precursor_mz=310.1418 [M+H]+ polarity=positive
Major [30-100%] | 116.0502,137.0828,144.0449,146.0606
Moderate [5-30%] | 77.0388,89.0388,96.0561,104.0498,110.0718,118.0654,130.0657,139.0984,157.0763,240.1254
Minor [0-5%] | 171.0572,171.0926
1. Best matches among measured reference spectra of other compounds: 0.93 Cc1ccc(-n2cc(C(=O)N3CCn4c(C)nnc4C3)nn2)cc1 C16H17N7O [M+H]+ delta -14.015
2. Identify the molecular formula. C15H15N7O
3. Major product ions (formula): 137.0828 C6H9N4+, 96.0561 C4H6N3+, 77.0388 C6H5+
4. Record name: 4-{3-methyl-5H,6H,7H,8H-[1,2,4]triazolo[4,3-a]pyrazine-7-carbonyl}-1-phenyl-1H-1,2,3-triazole
5. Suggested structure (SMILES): Cc1nnc2n1CCN(C(=O)c1cn(-c3ccccc3)nn1)C2
6. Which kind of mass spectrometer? Bruker timsTOF Pro 2
7. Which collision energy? 40 eV
8. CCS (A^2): 178.8
